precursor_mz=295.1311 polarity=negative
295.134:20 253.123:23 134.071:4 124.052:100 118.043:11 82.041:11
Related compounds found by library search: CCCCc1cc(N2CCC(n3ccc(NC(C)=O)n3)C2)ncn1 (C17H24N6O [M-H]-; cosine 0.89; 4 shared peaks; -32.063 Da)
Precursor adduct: [M-H]-
Uncharged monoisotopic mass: 296.1386
What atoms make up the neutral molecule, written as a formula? C15H16N6O
Composition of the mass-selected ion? C15H15N6O-
Note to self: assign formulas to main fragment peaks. 253.123 C13H13N6-, 134.071 C7H8N3-, 124.052 C5H6N3O-, 118.043 C6H4N3-, 82.041 C3H4N3-
Any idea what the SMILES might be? CC(=O)Nc1ccn(C2CCN(c3cccc(C#N)n3)C2)n1
Instrument: Bruker timsTOF Pro 2
Which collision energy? 20 eV
CCS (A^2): 176.7
